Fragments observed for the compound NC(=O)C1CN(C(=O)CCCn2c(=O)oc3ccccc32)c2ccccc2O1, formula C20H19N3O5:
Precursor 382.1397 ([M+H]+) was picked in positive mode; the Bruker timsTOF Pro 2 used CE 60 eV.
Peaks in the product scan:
over 30% | 77.038 [C6H5+],148.040 [C8H6NO2+]
5 to 30% | 104.050 [C7H6N+],117.058 [C8H7N+],134.061 [C8H8NO+],136.040 [C7H6NO2+],160.076 [C10H10NO+],176.071 [C10H10NO2+]
CCS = 185.3
